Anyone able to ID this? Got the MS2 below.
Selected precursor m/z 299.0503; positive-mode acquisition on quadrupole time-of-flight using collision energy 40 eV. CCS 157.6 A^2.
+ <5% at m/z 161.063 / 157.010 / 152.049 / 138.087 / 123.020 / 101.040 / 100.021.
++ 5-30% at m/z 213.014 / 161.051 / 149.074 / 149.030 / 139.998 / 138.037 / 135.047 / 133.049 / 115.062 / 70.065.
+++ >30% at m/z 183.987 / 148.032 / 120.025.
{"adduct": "[M+H]+", "formula": "C12H11FN2O4S", "smiles": "C=CCN(CC(=O)O)S(=O)(=O)c1cccc(F)c1C#N", "name": "2-[N-(prop-2-en-1-yl)-2-cyano-3-fluorobenzenesulfonamido]acetic acid"}
